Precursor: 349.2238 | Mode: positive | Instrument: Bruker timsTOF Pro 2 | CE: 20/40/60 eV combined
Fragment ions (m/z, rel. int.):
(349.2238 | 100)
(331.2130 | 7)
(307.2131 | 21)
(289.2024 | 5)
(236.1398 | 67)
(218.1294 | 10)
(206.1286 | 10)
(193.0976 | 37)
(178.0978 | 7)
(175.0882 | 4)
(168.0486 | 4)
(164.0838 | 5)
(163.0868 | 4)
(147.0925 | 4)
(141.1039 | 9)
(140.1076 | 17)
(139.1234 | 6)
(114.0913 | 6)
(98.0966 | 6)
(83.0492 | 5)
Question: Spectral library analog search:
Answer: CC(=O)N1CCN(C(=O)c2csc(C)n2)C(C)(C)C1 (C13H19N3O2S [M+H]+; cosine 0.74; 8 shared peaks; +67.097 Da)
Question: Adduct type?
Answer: [M+H]+
Question: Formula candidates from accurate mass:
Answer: C11H28N10OS (-0.9 ppm), C18H28N4O3 (+1.1 ppm), C16H30F2N4S (+1.7 ppm), C12H29N8O2P (+4.1 ppm); 21 CHNOPSFCl formulas within 10 ppm
Question: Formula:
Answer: C18H28N4O3
Question: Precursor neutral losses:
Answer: C2H2O (ketene) to 307.2131
Question: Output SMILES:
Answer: N1(C(=O)c2cc(C3CCOCC3)nn2C)CCN(C(C)=O)CC1(C)C
